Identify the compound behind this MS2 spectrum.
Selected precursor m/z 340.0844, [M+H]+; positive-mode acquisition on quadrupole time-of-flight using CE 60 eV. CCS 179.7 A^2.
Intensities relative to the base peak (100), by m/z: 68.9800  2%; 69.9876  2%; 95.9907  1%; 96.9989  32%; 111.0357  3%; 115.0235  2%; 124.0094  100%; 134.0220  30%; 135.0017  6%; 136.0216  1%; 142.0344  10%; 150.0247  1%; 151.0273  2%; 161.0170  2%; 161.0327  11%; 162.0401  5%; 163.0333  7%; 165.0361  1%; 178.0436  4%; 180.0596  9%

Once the [M+H]+ adduct is accounted for, M = 340.0844 - 1.0073 = 339.0771 Da.
Candidate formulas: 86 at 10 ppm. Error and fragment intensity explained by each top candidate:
C11H13F4N5OS -1.7 ppm, 100%
C14H12F3N5S +1.7 ppm, 100%
C13H11F2N5O4 -2.3 ppm, 99%
Equal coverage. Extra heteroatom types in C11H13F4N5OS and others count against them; C14H12F3N5S stands (+1.7 ppm, RDBE 10).
Product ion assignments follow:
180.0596 C8H10N3S+, loss of C6H3F3N2
163.0333 C8H7N2S+, loss of C6H6F3N3
162.0401 C6H5F3N2+, loss of C8H8N3S
161.0327 C6H4F3N2+, loss of C8H9N3S
135.0017 C6H3N2S+, loss of C8H10F3N3
Structure: C(Nc1nc(CC)nc2sccc12)c1cnc(C(F)(F)F)nc1 (C14H12F3N5S).
